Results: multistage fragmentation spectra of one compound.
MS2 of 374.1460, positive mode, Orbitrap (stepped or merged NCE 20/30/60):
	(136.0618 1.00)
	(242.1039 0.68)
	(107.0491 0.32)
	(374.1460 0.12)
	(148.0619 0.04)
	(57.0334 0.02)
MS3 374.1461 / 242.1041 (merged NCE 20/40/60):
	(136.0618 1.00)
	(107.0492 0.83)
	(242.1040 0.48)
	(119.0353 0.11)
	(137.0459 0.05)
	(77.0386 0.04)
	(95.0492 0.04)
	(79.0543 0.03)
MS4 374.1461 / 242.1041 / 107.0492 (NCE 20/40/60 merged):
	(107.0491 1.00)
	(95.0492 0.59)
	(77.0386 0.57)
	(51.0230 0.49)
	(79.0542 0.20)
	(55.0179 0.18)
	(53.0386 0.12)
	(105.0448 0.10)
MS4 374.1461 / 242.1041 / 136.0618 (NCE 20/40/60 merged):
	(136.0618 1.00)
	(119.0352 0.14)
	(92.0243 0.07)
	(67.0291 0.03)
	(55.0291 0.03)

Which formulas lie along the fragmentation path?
C17H20N5O5+, minus C5H8O4 gives C12H12N5O+, minus C5H5N5 gives C7H7O+
C17H20N5O5+, minus C5H8O4 gives C12H12N5O+, minus C7H6O gives C5H6N5+
adduct: [M+H]+
formula: C17H19N5O5
np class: Carbohydrates > Nucleosides > Purine nucleos(t)ides
name: N6-(4-Hydroxybenzyl)-adenosine
smiles: OCC1OC(n2cnc3c(NCc4ccc(O)cc4)ncnc32)C(O)C1O
